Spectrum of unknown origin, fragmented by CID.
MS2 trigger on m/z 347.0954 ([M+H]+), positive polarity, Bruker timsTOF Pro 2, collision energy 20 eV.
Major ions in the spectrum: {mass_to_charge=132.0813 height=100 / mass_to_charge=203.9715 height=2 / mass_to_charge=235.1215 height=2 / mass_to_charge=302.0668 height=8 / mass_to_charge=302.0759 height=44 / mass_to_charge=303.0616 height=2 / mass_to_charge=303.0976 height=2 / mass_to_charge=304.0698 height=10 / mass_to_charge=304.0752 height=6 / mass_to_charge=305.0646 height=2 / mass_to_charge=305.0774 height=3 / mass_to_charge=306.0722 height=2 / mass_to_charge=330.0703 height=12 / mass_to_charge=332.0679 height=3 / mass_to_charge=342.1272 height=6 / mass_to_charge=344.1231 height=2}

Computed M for [M+H]+: 347.0954 - 1.0073 = 346.0881
Elemental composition C18H16ClFN2O2 (-0.9 ppm, RDBE 11), picked from 103 formulas within 10 ppm.
Fragment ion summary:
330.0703 C18H14ClFNO2+, loss of ammonia (H3N)
302.0759 C17H14ClFNO+, loss of formamide (or NH3 + CO) (CH3NO)
132.0813 C9H10N+, loss of C9H7ClFNO2
Proposed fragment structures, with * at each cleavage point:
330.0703 *C(=O)C1Cc2ccccc2CN1C(=O)Cc1c(F)cccc1Cl
302.0759 *C1Cc2ccccc2CN1C(=O)Cc1c(F)cccc1Cl
132.0813 *C1Cc2ccccc2CN1*
The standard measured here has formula C18H16ClFN2O2 and structure NC(=O)C1Cc2ccccc2CN1C(=O)Cc1c(F)cccc1Cl.
